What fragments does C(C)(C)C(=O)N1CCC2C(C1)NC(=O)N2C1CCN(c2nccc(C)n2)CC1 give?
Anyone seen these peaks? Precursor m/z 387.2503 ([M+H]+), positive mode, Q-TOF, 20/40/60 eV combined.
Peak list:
[93.045,25] <C5H5N2+>
[122.072,407] <C6H8N3+>
[148.088,179] <C8H10N3+>
[176.119,443] <C10H14N3+>
[387.251,999] <C20H31N6O2+>
